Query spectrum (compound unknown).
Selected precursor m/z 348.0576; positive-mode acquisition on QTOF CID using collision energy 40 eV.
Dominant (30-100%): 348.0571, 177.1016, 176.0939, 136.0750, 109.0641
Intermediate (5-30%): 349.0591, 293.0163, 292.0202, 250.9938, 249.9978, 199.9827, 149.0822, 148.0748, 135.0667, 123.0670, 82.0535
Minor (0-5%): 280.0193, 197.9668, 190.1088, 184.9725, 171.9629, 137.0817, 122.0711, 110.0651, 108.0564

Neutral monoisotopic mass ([M+H]+): 348.0576 - 1.0073 = 347.0503 Da
The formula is C13H14BrN7 (+2.6 ppm, RDBE 10).
Sub-formulas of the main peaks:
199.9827 C6H7BrN3+, loss of C7H8N4
177.1016 C8H11N5+, loss of C5H4BrN2
176.0939 C8H10N5+, loss of C5H5BrN2
149.0822 C7H9N4+, loss of C6H6BrN3
148.0748 C7H8N4+, loss of C6H7BrN3
135.0667 C6H7N4+, loss of C7H8BrN3
122.0711 C6H8N3+, loss of C7H7BrN4
Match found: C13H14BrN7 / Cc1cc(N(C)Cc2ncc(Br)cn2)n2nc(C)nc2n1
